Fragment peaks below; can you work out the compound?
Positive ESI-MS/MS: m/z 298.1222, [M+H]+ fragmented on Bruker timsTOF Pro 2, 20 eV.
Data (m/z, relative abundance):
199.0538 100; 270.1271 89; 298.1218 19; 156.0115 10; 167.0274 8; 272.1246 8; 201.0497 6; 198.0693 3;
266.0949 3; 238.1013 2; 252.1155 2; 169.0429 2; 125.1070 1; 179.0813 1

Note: [M+H]+ assumed; M = 298.1222 - 1.0073 = 297.1149 Da.
Entry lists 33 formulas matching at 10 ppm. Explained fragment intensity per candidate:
C13H19N3O3S +0.7 ppm, 93%
C12H21ClFNO4 +2.1 ppm, 89%
C8H20ClN7OS +3.6 ppm, 87%
Checked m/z 156.0115 again - fits C6H6NO2S+ under C13H19N3O3S, nothing fits under C12H21ClFNO4.
Fragment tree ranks C13H19N3O3S first (+0.7 ppm, RDBE 6).
Product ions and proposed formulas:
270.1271 C12H20N3O2S+, loss of carbon monoxide (CO)
199.0538 C8H11N2O2S+, loss of C5H9NO
167.0274 C7H7N2OS+, loss of C6H13NO2
156.0115 C6H6NO2S+, loss of C7H14N2O
Product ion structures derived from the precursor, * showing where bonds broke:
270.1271 *NCCN(C(=O)c1csc(COC)n1)C(*)C(C)C
199.0538 *CCN(*)C(=O)c1csc(COC)n1
156.0115 *C(=O)c1csc(COC)n1
Solution: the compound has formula C13H19N3O3S and SMILES COCc1nc(C(=O)N2CCNC(=O)C2C(C)C)cs1.
